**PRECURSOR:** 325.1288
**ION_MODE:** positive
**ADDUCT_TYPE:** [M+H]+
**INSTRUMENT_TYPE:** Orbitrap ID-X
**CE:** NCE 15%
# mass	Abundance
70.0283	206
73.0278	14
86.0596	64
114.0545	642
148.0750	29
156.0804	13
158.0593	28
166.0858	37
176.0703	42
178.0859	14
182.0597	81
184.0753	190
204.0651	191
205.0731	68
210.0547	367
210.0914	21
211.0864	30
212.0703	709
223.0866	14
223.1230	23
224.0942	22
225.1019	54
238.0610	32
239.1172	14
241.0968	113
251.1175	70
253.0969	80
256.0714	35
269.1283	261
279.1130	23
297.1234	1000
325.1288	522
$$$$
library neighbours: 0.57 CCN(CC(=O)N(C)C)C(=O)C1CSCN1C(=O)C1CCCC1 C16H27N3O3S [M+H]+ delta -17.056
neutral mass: 324.1222
formula: C17H16N4O3
precursor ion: C17H17N4O3+
smiles: O=C(c1nnn(-c2ccccc2)c1-c1ccco1)N1CCOCC1
